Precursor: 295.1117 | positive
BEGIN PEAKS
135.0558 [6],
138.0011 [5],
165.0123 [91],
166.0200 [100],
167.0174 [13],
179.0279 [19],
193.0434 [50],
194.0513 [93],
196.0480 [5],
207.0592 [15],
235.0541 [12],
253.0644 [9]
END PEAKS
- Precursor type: [M+H]+
- Elemental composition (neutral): C14H18N2O3S
- SMILES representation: CCOc1ccc2nc(SCC(=O)OC(C)C)[nH]c2c1
- Instrument: Bruker timsTOF Pro 2
- Which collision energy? 40 eV
- Collision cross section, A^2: 172.8
